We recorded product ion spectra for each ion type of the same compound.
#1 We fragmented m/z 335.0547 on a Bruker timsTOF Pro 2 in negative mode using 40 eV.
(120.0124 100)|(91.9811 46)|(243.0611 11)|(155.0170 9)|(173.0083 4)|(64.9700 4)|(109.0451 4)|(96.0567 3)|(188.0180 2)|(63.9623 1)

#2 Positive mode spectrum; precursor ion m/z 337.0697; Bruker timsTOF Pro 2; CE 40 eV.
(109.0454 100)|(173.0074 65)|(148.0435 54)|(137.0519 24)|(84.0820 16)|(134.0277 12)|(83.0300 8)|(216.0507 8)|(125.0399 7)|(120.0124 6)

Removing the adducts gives 336.0620 from 335.0547 as [M-H]-; 336.0624 from 337.0697 as [M+H]+.
Elemental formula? C12H17FN2O4S2. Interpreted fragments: from the [M+H]+ precursor, 173.0074 C7H6FO2S+; 148.0435 C5H10NO2S+; 134.0277 C4H8NO2S+; 109.0454 C7H6F+; 84.0820 C5H10N+. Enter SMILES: Cc1cccc(F)c1S(=O)(=O)NCCN1CCCS1(=O)=O.
